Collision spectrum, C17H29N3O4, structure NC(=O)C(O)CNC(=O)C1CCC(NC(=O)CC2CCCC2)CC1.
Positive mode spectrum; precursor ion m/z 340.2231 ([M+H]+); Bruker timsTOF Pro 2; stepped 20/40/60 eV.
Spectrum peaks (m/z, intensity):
INTENSE (above 30% of base peak)	126.092 340.223
MODERATE (5-30%)	81.070 83.086 105.067 212.140 213.124 230.151 236.165 295.202 323.197
FAINT (below 5%)	167.119 168.103 196.098 322.213
